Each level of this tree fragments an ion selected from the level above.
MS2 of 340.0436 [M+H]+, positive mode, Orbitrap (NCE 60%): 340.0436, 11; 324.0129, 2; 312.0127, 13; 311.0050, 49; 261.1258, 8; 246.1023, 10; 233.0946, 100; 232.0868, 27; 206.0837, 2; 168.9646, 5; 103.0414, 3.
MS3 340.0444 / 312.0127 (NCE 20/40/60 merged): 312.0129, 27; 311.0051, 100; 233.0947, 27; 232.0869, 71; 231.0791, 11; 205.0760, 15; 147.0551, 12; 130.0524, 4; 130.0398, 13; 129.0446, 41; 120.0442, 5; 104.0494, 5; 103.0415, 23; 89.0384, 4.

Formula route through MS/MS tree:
C17H15BrN3+, minus C2H4 gives C15H11BrN3+
{"formula": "C17H14BrN3", "smiles": "CCn1c2ccccc2n2cc(-c3ccc(Br)cc3)nc12"}
